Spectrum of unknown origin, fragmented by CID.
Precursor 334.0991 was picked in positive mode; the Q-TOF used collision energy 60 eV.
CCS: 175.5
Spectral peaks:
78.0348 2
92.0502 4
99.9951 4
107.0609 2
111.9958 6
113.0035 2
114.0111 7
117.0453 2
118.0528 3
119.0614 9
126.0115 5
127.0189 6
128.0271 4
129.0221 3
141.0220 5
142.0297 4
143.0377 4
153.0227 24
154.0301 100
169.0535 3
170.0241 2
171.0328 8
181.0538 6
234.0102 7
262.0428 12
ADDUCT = [M+H]+
FORMULA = C13H20ClN3O3S
SMILES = CCNc1ncc(S(=O)(=O)N(C)CC2CCOC2)cc1Cl
